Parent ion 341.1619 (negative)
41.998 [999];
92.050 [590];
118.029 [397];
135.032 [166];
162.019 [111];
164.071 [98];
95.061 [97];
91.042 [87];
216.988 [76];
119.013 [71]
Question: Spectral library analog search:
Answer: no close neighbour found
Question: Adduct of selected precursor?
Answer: [M-H]-
Question: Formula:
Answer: C18H22N4O3
Question: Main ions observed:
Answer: 164.071 C9H10NO2-, 162.019 C8H4NO3-, 118.029 C7H4NO-, 92.050 C6H6N-, 41.998 CNO-
Question: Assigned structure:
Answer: CCOC(=O)c1ccc(NC(=O)N2CCC(c3cnn(C)c3)C2)cc1
Question: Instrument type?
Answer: Orbitrap ID-X
Question: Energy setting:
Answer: 60% (normalized)
